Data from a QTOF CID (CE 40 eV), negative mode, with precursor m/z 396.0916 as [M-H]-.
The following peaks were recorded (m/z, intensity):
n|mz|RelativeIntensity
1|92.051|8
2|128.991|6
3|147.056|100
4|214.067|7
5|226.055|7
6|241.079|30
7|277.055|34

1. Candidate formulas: C21H17ClFN3O2 (-1.1 ppm), C12H19F4NO9 (-1.8 ppm), C11H17F2N7O5S (+2.2 ppm); 169 CHNOPSFCl formulas within 10 ppm
2. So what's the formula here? C21H17ClFN3O2
3. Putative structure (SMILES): Cc1ccc(NC(=O)Nc2ccccc2)cc1NC(=O)c1ccc(F)cc1Cl
